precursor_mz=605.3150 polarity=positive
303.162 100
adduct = [2M+H]+
formula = C16H19FN4O
fragments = 303.162 C16H20FN4O+
rdbe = 9
groups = amide; benzene ring; piperidine; aryl fluoride
smiles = CCn1cnnc1C1CCN(C(=O)c2cccc(F)c2)CC1
instrument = Bruker timsTOF Pro 2
collision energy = 40 eV
ccs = 237.9
